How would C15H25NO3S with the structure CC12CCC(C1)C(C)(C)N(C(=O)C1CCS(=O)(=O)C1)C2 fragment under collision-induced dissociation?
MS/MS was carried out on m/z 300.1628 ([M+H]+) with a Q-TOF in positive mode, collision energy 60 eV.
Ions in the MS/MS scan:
65.0387 (5) [C5H5+] | 67.0541 (14) [C5H7+] | 73.0106 (9) [C3H5S+]
77.0393 (17) | 79.0543 (55) [C6H7+] | 81.0334 (6) [C5H5O+]
81.0700 (100) [C6H9+] | 85.0107 (39) | 93.0703 (6) [C7H9+]
95.0857 (40) [C7H11+] | 101.0057 (17) [C4H5OS+] | 110.9897 (4)
119.0170 (4) [C4H7O2S+] | 129.0009 (86) [C5H5O2S+] | 130.9966 (5)
147.0115 (27) [C5H7O3S+]
